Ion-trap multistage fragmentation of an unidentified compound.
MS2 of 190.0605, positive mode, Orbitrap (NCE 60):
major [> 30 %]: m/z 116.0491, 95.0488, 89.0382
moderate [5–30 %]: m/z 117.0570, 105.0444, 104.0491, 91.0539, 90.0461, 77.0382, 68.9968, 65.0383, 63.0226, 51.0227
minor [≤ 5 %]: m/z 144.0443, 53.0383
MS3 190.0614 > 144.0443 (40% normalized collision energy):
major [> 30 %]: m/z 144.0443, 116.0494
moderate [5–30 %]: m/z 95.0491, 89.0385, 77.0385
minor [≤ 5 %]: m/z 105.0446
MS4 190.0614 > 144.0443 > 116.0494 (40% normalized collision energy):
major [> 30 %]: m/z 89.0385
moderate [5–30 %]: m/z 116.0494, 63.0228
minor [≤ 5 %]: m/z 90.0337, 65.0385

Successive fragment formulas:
C9H8N3O2+ -(H2N2O)-> C9H6NO+ -(CO)-> C8H6N+
Which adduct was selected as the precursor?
[M+H]+
Provide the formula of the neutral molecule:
C9H7N3O2
2D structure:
O=C(O)c1cn(-c2ccccc2)nn1
